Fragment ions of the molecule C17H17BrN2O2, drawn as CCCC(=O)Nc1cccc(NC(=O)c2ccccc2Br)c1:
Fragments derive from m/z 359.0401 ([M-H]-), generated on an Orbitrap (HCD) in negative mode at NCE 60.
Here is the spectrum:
(78.9184 : 1.00) [Br-]
(133.0403 : 0.12) [C7H5N2O-]
(203.0819 : 0.03) [C11H11N2O2-]
